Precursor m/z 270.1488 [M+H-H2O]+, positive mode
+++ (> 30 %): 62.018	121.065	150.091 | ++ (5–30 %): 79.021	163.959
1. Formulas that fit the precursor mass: C17H21NO3 (-0.2 ppm), C15H23F2NS (+0.6 ppm), C10H21N7OS (-2.6 ppm), C12H22ClN5O (+2.8 ppm), C12H24F3NOS (-3.4 ppm); 11 CHNOPSFCl formulas within 5 ppm
2. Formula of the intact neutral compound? C17H21NO3
3. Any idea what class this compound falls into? Benzenoids > Benzene and substituted derivatives > Phenethylamines
4. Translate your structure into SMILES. CC(NCCc1ccc(O)cc1)C(O)c1ccc(O)cc1
5. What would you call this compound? ritodrine
6. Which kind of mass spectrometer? Orbitrap ID-X
7. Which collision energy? NCE 30%
